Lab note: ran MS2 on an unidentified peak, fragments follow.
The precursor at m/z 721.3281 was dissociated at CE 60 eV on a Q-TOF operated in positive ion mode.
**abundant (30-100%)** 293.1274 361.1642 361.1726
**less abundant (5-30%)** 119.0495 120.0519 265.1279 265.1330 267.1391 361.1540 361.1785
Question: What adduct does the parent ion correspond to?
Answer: [2M+H]+
Question: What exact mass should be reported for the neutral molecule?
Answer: 360.1586
Question: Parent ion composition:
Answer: C42H41N8O4+
Question: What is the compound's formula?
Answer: C21H20N4O2
Question: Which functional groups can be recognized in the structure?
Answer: amide; lactam; benzene ring; imidazole
Question: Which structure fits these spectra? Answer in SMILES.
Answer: CN1CCc2ccc(NC(=O)c3ccc(Cn4ccnc4)cc3)cc2C1=O
